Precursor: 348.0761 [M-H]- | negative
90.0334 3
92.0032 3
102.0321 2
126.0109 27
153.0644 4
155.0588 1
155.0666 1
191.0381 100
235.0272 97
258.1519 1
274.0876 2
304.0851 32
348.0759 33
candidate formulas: C16H16ClN3O4 (+1.3 ppm), C20H10F3N3 (+2.0 ppm), C22H11N3O2 (-5.0 ppm), C10H18ClF2N3O6 (-5.3 ppm); 98 CHNOPSFCl formulas within 10 ppm
formula: C16H16ClN3O4
groups: carboxylic acid, amide, benzene ring, morpholine, pyrazole, aryl chloride
smiles: Cc1c(C(=O)N2CCOCC2C(=O)O)cnn1-c1ccccc1Cl
name: 4-[1-(2-chlorophenyl)-5-methyl-1H-pyrazole-4-carbonyl]morpholine-3-carboxylic acid
instrument: Bruker timsTOF Pro 2
collision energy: stepped 20/40/60 eV
ccs: 186.7
